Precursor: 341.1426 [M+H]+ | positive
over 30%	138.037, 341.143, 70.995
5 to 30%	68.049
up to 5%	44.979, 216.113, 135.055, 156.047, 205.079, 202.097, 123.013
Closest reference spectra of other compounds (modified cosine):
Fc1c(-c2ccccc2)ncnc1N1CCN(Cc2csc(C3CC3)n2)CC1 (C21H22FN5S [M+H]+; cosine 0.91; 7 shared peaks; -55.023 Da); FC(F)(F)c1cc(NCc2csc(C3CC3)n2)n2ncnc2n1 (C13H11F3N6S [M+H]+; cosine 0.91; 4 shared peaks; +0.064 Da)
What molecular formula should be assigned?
C18H20N4OS
Assigned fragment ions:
138.037 C7H8NS+; 68.049 C4H6N+
Structure, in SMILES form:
s1cc(CN2CCN(c3nc4ccccc4o3)CC2)nc1C1CC1
MS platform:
Orbitrap ID-X
CE:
NCE 20/45/60 merged
